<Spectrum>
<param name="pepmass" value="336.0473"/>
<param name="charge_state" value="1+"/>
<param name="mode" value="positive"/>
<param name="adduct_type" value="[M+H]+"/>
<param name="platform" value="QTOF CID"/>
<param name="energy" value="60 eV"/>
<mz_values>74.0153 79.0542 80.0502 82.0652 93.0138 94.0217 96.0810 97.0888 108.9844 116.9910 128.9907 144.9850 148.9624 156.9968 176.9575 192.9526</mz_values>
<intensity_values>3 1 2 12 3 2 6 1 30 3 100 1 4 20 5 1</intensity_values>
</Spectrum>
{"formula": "C13H15ClFNO4S", "smiles": "CC1(C(=O)O)CCCN(S(=O)(=O)c2cc(F)ccc2Cl)C1"}
